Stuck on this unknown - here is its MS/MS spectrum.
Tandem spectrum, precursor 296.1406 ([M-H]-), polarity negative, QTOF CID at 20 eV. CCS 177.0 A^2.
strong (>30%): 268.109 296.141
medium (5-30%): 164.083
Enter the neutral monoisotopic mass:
297.1477
Any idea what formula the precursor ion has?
C17H18N3O2-
MolecularFormula:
C17H19N3O2
Suggested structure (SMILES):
CN(C)c1cc(C(=O)NC2CCOc3ccccc32)ccn1
